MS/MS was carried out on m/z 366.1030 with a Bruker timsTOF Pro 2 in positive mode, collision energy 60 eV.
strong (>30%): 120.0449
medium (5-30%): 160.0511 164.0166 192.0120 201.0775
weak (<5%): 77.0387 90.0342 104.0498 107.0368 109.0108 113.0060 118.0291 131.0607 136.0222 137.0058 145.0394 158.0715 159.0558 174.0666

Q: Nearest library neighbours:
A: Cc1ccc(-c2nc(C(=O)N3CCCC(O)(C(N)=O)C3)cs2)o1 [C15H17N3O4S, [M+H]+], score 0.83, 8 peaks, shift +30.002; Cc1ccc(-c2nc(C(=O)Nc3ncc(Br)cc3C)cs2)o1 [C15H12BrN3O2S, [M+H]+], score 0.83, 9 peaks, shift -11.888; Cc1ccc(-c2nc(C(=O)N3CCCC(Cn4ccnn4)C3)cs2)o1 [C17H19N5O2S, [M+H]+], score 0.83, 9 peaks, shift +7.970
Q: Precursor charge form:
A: [M+H]+
Q: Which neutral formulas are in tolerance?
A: C18H15N5O2S (+3.0 ppm), C12H17ClF5N3O2 (+7.6 ppm), C10H13F6N5O3 (+9.5 ppm); 115 CHNOPSFCl formulas within 10 ppm
Q: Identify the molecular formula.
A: C18H15N5O2S
Q: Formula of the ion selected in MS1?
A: C18H16N5O2S+
Q: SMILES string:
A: Cc1ccc(-c2nc(C(=O)Nc3cccc(-c4nncn4C)c3)cs2)o1
